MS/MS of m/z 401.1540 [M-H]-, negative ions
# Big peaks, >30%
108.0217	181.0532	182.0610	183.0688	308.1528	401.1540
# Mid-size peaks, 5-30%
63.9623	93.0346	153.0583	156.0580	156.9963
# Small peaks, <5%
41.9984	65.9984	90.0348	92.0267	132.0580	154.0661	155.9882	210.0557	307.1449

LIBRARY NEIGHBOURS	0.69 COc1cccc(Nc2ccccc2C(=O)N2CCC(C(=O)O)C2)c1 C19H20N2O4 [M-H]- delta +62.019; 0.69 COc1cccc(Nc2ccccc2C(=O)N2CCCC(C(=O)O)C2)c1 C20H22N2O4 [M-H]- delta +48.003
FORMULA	C21H26N2O4S
FRAGMENTS	156.9963 C6H5O3S-, 156.0580 C11H8O-, 93.0346 C6H5O-, 90.0348 C6H4N-, 63.9623 O2S-
SMILES	CCOc1ccc(S(=O)(=O)Nc2ccccc2C(=O)NC2CCCCC2)cc1
INSTRUMENT	Orbitrap ID-X, MSn scans merged into one pseudo-MS2
COLLISION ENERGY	merged NCE 20/40/60
